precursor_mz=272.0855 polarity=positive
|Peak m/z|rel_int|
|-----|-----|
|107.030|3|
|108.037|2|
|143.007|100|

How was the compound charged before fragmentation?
[M+H]+
Elemental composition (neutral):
C13H15ClFNO2
What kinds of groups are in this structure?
carboxylic acid, tertiary amine, benzene ring, piperidine, aryl fluoride, aryl chloride
Annotated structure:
O=C(O)C1CCCCN1Cc1ccc(Cl)cc1F
Name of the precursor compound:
1-[(4-chloro-2-fluorophenyl)methyl]piperidine-2-carboxylic acid
Instrument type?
Bruker timsTOF Pro 2
Collision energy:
40 eV
CCS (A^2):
157.9
